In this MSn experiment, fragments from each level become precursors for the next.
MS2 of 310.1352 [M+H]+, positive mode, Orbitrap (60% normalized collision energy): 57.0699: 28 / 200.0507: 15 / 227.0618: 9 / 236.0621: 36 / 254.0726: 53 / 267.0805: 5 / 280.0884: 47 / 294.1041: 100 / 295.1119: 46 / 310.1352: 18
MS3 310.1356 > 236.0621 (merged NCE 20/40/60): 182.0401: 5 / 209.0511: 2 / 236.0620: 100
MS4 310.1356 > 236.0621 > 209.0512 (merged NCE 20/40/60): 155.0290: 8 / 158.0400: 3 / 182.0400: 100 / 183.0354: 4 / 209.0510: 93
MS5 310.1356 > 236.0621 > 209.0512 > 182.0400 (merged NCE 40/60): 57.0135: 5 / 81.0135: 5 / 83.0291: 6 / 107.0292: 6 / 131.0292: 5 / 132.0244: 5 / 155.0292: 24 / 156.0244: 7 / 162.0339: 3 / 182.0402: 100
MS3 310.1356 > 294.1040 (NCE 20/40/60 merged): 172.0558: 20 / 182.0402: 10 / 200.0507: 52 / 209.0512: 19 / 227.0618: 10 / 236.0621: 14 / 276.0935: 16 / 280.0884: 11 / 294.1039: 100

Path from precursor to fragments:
C18H17FN3O+ -(C4H10O)-> C14H7FN3+ -(CHN)-> C13H6FN2+ -(CHN)-> C12H5FN+
C18H17FN3O+ -(CH4)-> C17H13FN3O+
Q: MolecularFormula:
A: C18H16FN3O
Q: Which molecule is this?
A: Pyridone 6
Q: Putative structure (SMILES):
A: CC(C)(C)c1nc2c3cc[nH]c(=O)c3c3cc(F)ccc3c2[nH]1
